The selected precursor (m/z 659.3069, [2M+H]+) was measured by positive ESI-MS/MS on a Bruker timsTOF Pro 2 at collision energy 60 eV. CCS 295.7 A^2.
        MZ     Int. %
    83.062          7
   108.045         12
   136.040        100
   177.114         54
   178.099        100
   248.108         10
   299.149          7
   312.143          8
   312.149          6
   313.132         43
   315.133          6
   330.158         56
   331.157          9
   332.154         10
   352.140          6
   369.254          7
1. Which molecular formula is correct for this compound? C16H19N5O3
2. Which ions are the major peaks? 178.099 C9H12N3O+, 177.114 C9H13N4+, 136.040 C7H6NO2+, 108.045 C6H6NO+, 83.062 C4H7N2+
3. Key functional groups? amide; lactam; methoxy; pyridine; imidazole
4. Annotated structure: COc1ccc(C(=O)NC2CCC(=O)NC2c2nccn2C)cn1
